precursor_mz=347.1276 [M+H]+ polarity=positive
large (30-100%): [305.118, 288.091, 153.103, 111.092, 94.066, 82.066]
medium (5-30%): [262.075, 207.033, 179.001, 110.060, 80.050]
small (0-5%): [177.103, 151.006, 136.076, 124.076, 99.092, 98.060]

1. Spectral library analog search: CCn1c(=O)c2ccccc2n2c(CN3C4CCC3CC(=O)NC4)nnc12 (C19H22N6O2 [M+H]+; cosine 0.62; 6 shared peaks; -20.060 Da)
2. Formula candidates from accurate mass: C17H19ClN4O2 (+1.9 ppm), C16H19N4O3P (+2.4 ppm), C19H19FO5 (-3.8 ppm), C15H15F5N4 (-3.9 ppm), C17H24ClFO2S (+9.7 ppm); 89 CHNOPSFCl formulas within 10 ppm
3. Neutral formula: C17H19ClN4O2
4. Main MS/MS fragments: 305.118 C15H18ClN4O+; 153.103 C8H13N2O+; 111.092 C6H11N2+; 94.066 C6H8N+; 82.066 C5H8N+
5. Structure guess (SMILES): N#Cc1ccc(NC(=O)CCN2C3CCC2CC(=O)NC3)cc1Cl
6. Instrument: Bruker timsTOF Pro 2
7. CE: 40 eV
8. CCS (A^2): 193.0
